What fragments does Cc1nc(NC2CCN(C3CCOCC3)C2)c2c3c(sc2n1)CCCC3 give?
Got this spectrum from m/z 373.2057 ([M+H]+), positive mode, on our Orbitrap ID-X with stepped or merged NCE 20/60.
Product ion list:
70.065 <15%> C4H8N+
82.065 <4%> C5H8N+
110.096 <6%> C7H12N+
220.090 <5%> C11H14N3S+
244.090 <35%> C13H14N3S+
260.121 <5%> C14H18N3S+
272.122 <7%> C15H18N3S+
373.206 <100%> C20H29N4OS+
